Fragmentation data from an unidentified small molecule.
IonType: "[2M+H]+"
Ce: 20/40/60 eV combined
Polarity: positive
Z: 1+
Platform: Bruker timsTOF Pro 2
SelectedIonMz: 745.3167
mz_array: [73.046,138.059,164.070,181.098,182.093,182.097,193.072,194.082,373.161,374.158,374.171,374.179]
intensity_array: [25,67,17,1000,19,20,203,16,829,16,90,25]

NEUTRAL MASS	372.1546
FORMULA	C17H20N6O4
NAME	8-{[4-(furan-2-carbonyl)piperazin-1-yl]methyl}-1,3-dimethyl-2,3,6,7-tetrahydro-1H-purine-2,6-dione
SMILES	c1(CN2CCN(C(=O)c3ccco3)CC2)nc2c([nH]1)c(=O)n(C)c(=O)n2C
